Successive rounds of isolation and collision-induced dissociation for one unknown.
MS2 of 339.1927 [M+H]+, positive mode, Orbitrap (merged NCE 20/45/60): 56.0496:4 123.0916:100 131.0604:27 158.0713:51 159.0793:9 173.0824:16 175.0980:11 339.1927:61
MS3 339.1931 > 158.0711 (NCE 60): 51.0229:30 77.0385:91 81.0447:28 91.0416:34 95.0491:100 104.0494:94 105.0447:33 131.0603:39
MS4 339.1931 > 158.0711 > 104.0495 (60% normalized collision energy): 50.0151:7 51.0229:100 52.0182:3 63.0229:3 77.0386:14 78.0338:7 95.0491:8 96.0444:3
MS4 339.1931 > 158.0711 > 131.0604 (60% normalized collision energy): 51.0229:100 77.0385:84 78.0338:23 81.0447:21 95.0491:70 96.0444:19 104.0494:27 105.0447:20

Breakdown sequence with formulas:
C18H23N6O+ -(C9H15N3O)-> C9H8N3+ -(C2H2N2)-> C7H6N+
C18H23N6O+ -(C9H15N3O)-> C9H8N3+ -(CHN)-> C8H7N2+
FORMULA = C18H22N6O
SMILES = Cc1nn(C)c(C)c1CCC(=O)NCc1ccc(-n2ccnc2)nc1
